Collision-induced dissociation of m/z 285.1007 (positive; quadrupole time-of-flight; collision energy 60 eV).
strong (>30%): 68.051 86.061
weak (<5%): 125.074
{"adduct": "[M+H]+", "neutral_mass": "284.0928", "precursor_ion": "C13H18ClN2O3+", "fragments": "86.061 C4H8NO+; 68.051 C4H6N+", "formula": "C13H17ClN2O3", "rdbe": "6", "groups": "amide; alcohol; secondary amine; benzene ring; pyrrolidine; aryl chloride", "smiles": "O=C(NCCOc1cccc(Cl)c1)C1CC(O)CN1"}
